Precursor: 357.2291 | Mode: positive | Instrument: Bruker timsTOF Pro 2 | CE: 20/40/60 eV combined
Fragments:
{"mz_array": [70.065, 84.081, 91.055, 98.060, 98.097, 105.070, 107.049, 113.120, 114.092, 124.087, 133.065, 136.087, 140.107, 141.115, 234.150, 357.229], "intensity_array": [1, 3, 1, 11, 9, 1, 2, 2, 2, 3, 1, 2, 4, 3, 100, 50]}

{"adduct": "[M+H]+", "formula": "C20H28N4O2", "smiles": "Cn1c(CN2CC(COc3ccccc3)OC(C)(C)C2)nnc1C1CC1"}
